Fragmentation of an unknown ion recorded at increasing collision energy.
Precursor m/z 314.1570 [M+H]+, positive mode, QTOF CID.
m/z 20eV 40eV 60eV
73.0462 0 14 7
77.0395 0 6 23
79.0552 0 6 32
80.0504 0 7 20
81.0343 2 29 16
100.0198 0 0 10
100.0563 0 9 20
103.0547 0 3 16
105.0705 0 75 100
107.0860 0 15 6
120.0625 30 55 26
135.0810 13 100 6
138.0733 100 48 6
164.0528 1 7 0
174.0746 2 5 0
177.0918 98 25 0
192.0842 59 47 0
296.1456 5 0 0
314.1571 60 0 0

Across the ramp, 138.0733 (C5H10F2NO+) is the base peak at the low end and 105.0705 (C5H10FO+) at the high end.
{"formula": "C16H21F2NO3", "smiles": "Cc1cccc(OCCC(=O)N2CC(F)(F)CC2CO)c1C", "name": "1-[4,4-difluoro-2-(hydroxymethyl)pyrrolidin-1-yl]-3-(2,3-dimethylphenoxy)propan-1-one"}
